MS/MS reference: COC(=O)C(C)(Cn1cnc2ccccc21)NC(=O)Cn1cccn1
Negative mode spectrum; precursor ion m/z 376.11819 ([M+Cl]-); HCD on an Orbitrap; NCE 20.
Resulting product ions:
#1 117.04546 436 <C7H5N2->
#2 326.12344 155 <C16H16N5O3->
#3 340.14145 999 <C17H18N5O3->
